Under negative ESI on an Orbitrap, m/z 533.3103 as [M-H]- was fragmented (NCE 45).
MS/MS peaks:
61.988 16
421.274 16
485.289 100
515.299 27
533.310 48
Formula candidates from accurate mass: C29H49F3OS2 (-0.2 ppm), C30H46O8 (-3.2 ppm), C25H37F3N10 (+3.9 ppm), C21H40F2N10O4 (-4.9 ppm); 92 CHNOPSFCl formulas within 5 ppm
What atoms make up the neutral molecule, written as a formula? C30H46O8
Molecule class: Sesterterpenoids
What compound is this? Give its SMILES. C1(O)CC(C)(CO)CC2C1(C(=O)O)CCC13CC21C=CC1C2(C)C(O)C(O)C(O)C(C)(CO)C2CCC13C
